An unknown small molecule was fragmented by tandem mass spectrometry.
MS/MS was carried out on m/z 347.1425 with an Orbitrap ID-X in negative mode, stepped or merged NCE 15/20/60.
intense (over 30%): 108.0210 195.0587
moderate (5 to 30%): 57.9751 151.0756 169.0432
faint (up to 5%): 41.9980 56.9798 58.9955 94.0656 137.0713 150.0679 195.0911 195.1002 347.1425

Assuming [M-H]-, what neutral mass results? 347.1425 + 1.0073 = 348.1498 Da.
Mass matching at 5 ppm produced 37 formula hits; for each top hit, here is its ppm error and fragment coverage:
C12H25N6O2PS +0.1 ppm, 100%
C11H21FN8O2S +1.6 ppm, 100%
C17H26ClFO4 -1.7 ppm, 89%
C10H20N8O6 -2.3 ppm, 86%
C18H24N2O3S -2.8 ppm, 99%
Parsimony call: C18H24N2O3S (-2.8 ppm, RDBE 8) beats C12H25N6O2PS, which covers the fragments equally but needs more heteroatom kinds.
Major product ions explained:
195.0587 C9H11N2OS-, loss of C9H12O2
169.0432 C7H9N2OS-, loss of C11H14O2
151.0756 C9H11O2-, loss of C9H12N2OS
137.0713 C7H9N2O-, loss of C11H14O2S
108.0210 C6H4O2-, loss of C12H19N2OS
58.9955 C2H3S-, loss of C16H20N2O3
Putative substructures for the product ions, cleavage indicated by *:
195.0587 *CCSc1nc(=O)c(CC)c(C)[nH]1
169.0432 *Sc1nc(=O)c(CC)c(C)[nH]1
151.0756 *Oc1ccc(OC(C)C)cc1
137.0713 *c1nc(=O)c(CC)c(C)[nH]1
Solution: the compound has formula C18H24N2O3S and SMILES CCc1c(C)[nH]c(SCCOc2ccc(OC(C)C)cc2)nc1=O.
